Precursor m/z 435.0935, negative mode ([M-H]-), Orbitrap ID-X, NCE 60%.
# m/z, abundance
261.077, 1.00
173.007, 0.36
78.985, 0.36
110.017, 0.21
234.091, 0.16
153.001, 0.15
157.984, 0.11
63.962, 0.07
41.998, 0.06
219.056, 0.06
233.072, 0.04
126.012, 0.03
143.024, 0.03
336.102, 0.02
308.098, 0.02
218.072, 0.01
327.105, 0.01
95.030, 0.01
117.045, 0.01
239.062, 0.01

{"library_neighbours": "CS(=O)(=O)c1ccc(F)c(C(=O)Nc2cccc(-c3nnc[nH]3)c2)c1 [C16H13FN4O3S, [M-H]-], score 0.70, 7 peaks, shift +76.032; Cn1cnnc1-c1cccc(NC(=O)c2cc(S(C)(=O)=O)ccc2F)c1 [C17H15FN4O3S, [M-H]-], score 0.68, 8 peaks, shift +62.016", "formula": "C22H17FN4O3S", "groups": "amide; sulfone; benzene ring; aryl fluoride", "smiles": "CS(=O)(=O)c1ccc(F)c(C(=O)Nc2ccc(-c3nc(-c4ccccc4)n[nH]3)cc2)c1"}
